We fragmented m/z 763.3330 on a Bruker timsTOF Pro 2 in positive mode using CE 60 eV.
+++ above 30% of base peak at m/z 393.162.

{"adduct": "[2M+Na]+", "neutral_mass": "370.1715", "formula": "C21H26N2O2S", "smiles": "C1CC(C(=O)NCCc2nc(C3CCCCC3)cs2)c2ccccc2O1"}
